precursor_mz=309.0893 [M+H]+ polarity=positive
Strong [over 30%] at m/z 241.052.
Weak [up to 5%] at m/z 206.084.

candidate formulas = C11H14F2N2O6 (+0.1 ppm), C15H17O5P (+2.2 ppm), C14H19ClF2OS (+2.3 ppm), C17H13ClN4 (-2.8 ppm); 32 CHNOPSFCl formulas within 5 ppm
formula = C17H13ClN4
fragments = 241.052 C14H10ClN2+
groups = benzene ring; imidazole; aryl chloride
name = Liarozole
smiles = Clc1cccc(C(c2ccc3nc[nH]c3c2)n2ccnc2)c1
instrument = Orbitrap ID-X
collision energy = NCE 20
